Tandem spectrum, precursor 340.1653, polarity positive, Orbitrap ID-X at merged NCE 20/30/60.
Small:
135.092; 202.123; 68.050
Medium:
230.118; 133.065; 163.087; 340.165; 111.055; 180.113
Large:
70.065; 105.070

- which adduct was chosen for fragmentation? [M+H]+
- Formula: C19H21N3O3
- Structure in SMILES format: Cc1ccc(OC2CCN(C(=O)C3Cc4ccccc4CO3)C2)nn1
